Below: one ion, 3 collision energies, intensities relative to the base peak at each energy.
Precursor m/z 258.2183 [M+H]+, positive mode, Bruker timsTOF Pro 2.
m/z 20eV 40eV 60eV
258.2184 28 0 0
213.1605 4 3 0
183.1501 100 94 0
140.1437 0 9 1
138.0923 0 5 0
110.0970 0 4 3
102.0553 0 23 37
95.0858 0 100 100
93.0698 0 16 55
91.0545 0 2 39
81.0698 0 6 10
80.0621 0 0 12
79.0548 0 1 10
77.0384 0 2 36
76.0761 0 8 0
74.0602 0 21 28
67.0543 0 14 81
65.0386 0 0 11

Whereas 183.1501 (C10H19N2O+) is the most intense fragment under gentle conditions, 95.0858 (C7H11+) prevails under harsh ones.
Question: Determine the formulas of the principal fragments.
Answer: 183.1501 C10H19N2O+, 102.0553 C4H8NO2+, 95.0858 C7H11+, 93.0698 C7H9+, 91.0545 C7H7+, 81.0698 C6H9+, 80.0621 C6H8+, 79.0548 C6H7+
Question: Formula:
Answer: C13H27N3O2
Question: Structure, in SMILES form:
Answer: CN(C)CC1(CNC(=O)N(C)CCO)CCCC1
